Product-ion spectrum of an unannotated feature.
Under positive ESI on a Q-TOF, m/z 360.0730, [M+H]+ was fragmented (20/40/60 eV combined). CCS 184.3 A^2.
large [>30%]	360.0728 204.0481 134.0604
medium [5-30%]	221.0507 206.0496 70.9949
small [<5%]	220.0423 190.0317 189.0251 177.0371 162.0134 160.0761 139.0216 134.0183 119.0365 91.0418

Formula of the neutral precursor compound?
C18H17NO3S2
Output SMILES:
c1cc(S(=O)(=O)Cc2csc(-c3ccc(OC)cc3)n2)ccc1C
